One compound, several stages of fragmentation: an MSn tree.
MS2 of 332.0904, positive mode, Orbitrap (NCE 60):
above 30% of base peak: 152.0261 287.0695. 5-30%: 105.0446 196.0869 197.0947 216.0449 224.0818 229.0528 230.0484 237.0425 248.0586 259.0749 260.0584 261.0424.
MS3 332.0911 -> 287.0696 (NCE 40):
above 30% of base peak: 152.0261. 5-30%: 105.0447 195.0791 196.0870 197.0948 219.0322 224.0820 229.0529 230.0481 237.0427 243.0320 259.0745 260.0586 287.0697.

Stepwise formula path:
C15H15ClN5O2+ -(CH3NO)-> C14H12ClN4O+
- Name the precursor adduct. [M+H]+
- Which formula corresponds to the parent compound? C15H14ClN5O2
- Predicted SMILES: Cc1nn(CC(N)=O)c(=O)c2nn(-c3ccccc3Cl)c(C)c12
